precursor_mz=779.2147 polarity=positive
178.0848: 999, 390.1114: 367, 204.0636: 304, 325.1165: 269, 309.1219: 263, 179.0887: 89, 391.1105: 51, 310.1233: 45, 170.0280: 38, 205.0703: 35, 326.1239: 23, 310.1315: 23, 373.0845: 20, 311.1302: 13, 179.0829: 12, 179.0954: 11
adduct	[2M+H]+
formula	C16H18F3N3O3S
fragments	178.0848 C8H11F3N+
groups	amide, sulfonamide, benzene ring, trifluoromethyl
smiles	Cc1cc(C(=O)NCc2ccc(S(N)(=O)=O)cc2)c(C)n1CC(F)(F)F
instrument	Bruker timsTOF Pro 2
collision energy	60 eV
ccs	249.4
